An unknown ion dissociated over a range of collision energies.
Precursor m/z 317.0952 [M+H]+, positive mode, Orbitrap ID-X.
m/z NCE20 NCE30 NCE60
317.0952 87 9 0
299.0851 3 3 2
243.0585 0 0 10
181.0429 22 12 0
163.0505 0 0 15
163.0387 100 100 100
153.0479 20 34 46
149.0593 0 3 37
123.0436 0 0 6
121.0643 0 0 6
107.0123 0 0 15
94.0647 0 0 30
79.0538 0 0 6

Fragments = 181.0429 C8H9N2OS+, 163.0387 C9H7O3+, 153.0479 C7H9N2S+, 149.0593 C9H9O2+, 107.0123 C6H3O2+
Formula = C16H16N2O3S
Smiles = Cc1cc(C)nc(SCC(=O)c2ccc3c(c2)OCCO3)n1
Name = 1-(2,3-dihydro-1,4-benzodioxin-6-yl)-2-[(4,6-dimethyl-2-pyrimidinyl)sulfanyl]ethanone
